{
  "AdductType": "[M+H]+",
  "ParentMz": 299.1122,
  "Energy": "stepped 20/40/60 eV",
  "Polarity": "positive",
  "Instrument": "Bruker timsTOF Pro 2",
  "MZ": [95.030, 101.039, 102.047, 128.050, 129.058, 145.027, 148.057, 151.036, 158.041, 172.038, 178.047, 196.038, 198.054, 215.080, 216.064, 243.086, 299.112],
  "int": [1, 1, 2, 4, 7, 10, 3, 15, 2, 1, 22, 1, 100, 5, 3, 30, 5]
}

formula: C13H13F3N4O
name: N-({1-[3-(trifluoromethyl)phenyl]-1H-1,2,3-triazol-4-yl}methyl)propanamide
smiles: CCC(=O)NCc1cn(-c2cccc(C(F)(F)F)c2)nn1
